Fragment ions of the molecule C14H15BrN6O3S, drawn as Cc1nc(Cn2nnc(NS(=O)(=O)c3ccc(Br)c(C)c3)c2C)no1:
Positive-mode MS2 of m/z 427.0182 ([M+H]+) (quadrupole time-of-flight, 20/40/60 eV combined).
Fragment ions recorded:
**+++ above 30% of base peak** 97.040 [C4H5N2O+], 124.075, 138.066, 194.091, 427.018 [C14H16BrN6O3S+]
**++ 5-30%** 81.045 [C4H5N2+], 82.052, 90.046 [C7H6+], 96.056 [C4H6N3+], 107.048, 109.052 [C4H5N4+], 110.019 [C6H6S+], 123.067, 151.062, 165.077, 166.085, 168.966 [C7H6Br+], 216.931 [C7H6BrOS+]
Ion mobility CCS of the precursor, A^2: 190.1
